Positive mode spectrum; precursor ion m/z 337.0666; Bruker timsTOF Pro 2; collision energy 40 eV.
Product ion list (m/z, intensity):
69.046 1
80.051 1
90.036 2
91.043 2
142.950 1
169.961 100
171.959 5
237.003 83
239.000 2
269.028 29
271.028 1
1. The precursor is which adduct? [M+H]+
2. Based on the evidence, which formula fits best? C14H17BrN4O
3. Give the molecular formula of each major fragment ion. 269.028 C11H14BrN2O+, 237.003 C10H10BrN2+, 169.961 C6H5BrN+
4. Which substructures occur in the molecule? methoxy, tertiary amine, pyridine, pyrrolidine, imidazole, aryl bromide
5. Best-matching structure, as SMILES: COC1CC(c2ncc[nH]2)N(Cc2cncc(Br)c2)C1
6. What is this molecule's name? 3-bromo-5-{[(4R)-2-(1H-imidazol-2-yl)-4-methoxypyrrolidin-1-yl]methyl}pyridine
